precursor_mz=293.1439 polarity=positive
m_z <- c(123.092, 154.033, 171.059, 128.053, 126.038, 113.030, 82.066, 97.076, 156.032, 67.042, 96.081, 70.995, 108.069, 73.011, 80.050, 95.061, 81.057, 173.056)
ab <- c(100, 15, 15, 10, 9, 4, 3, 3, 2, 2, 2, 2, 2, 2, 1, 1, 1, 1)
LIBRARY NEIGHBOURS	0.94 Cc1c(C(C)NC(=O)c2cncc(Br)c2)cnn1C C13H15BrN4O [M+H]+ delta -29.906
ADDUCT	[M+H]+
NEUTRAL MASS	292.1358
FORMULA	C14H20N4OS
FRAGMENTS	171.059 C7H11N2OS+; 154.033 C7H8NOS+; 128.053 C6H10NS+; 126.038 C6H8NS+; 123.092 C7H11N2+; 113.030 C5H7NS+; 97.076 C5H9N2+
GROUPS	amide; pyrazole; thiazole
SMILES	CCc1nc(C)c(C(=O)NC(C)c2cnn(C)c2C)s1
INSTRUMENT	Bruker timsTOF Pro 2
COLLISION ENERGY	40 eV
CCS	177.3
